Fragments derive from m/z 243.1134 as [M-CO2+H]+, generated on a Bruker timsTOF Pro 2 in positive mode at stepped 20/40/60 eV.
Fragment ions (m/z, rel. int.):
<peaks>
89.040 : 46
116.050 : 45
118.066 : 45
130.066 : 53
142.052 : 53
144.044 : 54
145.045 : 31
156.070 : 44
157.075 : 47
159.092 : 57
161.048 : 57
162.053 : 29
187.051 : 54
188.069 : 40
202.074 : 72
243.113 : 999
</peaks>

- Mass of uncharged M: 286.0954
- What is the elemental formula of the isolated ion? C14H15N2O2+
- Top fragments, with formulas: 202.074 C11H10N2O2+, 187.051 C10H7N2O2+, 159.092 C10H11N2+
- Assignment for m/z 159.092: C10H11N2+
- Loss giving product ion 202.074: C3H5
- Which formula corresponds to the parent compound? C15H14N2O4
- Index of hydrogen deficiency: 10
- Which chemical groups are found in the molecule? carboxylic acid, amide, benzene ring, pyrrolidine
- 2D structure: O=C(O)C1CCCN1C(=O)c1coc(-c2ccccc2)n1
